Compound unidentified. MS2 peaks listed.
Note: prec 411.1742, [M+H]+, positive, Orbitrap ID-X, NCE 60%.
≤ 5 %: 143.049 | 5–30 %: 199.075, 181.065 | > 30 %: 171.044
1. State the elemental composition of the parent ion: C23H27N2O3S+
2. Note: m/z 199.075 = C13H11O2+
3. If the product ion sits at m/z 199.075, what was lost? C10H16N2OS
4. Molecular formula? C23H26N2O3S
5. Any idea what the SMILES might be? CCOc1ccc2ccccc2c1C(=O)NCC(c1cccs1)N1CCOCC1
